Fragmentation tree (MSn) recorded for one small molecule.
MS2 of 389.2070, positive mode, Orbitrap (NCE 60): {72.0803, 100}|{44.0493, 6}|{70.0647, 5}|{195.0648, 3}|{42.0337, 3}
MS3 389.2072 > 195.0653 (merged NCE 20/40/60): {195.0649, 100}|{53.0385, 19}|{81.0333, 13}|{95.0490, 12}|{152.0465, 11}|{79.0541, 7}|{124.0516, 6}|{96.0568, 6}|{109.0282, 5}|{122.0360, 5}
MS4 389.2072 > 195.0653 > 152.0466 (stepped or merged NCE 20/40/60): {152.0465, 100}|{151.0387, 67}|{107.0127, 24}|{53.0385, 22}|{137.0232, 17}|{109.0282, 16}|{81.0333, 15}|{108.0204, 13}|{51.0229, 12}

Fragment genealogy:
C21H29N2O5+ -(C11H18N2O)-> C10H11O4+ -(C2H3O)-> C8H8O3+
Adduct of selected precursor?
[M+H]+
Deduce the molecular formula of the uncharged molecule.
C21H28N2O5
What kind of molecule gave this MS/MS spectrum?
Benzoic acids and derivatives
Elucidated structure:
COc1cc(C(=O)NCc2ccc(OCCN(C)C)cc2)cc(OC)c1OC
What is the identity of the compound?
trimethobenzamide
